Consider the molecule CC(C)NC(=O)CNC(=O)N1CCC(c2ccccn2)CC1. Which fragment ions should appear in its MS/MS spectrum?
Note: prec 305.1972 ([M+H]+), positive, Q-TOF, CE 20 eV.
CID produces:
small [0-5%]: [146.0973 [C10H12N+]	143.0823 [C6H11N2O2+]]
medium [5-30%]: [218.1295 [C12H16N3O+]	305.1976 [C16H25N4O2+]]
large [30-100%]: [246.1245 [C13H16N3O2+]	189.1031 [C11H13N2O+]	163.1235 [C10H15N2+]]
CCS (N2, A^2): 169.4
